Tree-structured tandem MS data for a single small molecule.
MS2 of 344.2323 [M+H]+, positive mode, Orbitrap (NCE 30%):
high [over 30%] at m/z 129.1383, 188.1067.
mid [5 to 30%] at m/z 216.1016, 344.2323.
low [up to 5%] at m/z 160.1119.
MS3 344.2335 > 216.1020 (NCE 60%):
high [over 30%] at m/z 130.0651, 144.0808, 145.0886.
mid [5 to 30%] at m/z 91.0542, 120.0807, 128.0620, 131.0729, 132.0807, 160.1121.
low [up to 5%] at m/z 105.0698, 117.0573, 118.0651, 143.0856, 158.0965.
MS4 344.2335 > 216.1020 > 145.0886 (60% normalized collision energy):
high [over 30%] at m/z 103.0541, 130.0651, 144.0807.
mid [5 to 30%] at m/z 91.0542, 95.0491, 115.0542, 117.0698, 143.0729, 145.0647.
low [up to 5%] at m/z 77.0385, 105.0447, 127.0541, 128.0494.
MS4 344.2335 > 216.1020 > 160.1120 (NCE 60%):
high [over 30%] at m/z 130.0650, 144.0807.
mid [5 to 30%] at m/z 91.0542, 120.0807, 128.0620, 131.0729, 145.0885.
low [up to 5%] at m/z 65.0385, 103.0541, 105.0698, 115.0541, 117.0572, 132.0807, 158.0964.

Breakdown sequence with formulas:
C20H30N3O2+ -(C7H16N2)-> C13H14NO2+ -(C3H3O2)-> C10H11N+
C20H30N3O2+ -(C7H16N2)-> C13H14NO2+ -(C2O2)-> C11H14N+
Formula: C20H29N3O2
Class: Organic acids and derivatives > Carboxylic acids and derivatives > Amino acids, peptides, and analogues
Name: 3,3,5-TRIMETHYL-1-[2-OXO-2-(4-PROPYLPIPERAZIN-1-YL)ETHYL]-2,3-DIHYDRO-1H-INDOL-2-ONE
Smiles: CCCN1CCN(C(=O)CN2C(=O)C(C)(C)c3cc(C)ccc32)CC1
